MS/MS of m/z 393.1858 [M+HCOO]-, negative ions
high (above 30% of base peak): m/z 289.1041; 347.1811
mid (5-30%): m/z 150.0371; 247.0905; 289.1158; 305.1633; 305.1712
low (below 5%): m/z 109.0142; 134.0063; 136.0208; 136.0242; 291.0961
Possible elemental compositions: C19H28N2O2S (+1.3 ppm), C14H28F4N2OS (+5.0 ppm), C10H27F2N6O3P (+7.4 ppm), C15H29F4O2P (+10.0 ppm); 43 CHNOPSFCl formulas within 10 ppm
State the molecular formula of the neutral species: C19H28N2O2S
What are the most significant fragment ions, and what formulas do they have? 347.1811 C19H27N2O2S-, 305.1712 C17H25N2OS-, 150.0371 C8H8NS-
Annotated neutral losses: CH2O2 (formic acid from the adduct) to 347.1811
Compound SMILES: CC(=O)N1CCC(C(=O)NC(C)c2ccc(SC(C)C)cc2)CC1
Instrument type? Bruker timsTOF Pro 2
CE: stepped 20/40/60 eV
CCS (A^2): 205.1
